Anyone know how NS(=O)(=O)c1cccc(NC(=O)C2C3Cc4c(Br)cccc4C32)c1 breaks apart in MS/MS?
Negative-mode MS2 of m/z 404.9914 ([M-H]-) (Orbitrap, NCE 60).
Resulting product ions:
mass: 78.9183; 107.0609; 171.0227; 79.9806; 133.0400; 61.9700; 155.0042; 197.0021
relative abundance: 1.00; 0.27; 0.26; 0.24; 0.09; 0.05; 0.04; 0.03
label: Br-; -; C6H7N2O2S-; H2NO2S-; -; NOS-; C6H5NO2S-; C7H5N2O3S-
